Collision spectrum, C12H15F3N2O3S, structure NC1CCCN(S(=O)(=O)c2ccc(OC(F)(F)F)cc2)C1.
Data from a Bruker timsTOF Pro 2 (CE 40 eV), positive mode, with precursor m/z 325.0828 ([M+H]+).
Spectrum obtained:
**>30%** 95.0294, 161.0208 [C7H4F3O+], 189.0274, 224.9832 [C7H4F3O3S+]
**5-30%** 177.0167, 254.0106 [C8H7F3NO3S+], 308.0567 [C12H13F3NO3S+]
**<5%** 75.0232 [C6H3+], 123.0355, 133.0269 [C6H4F3+], 179.0329
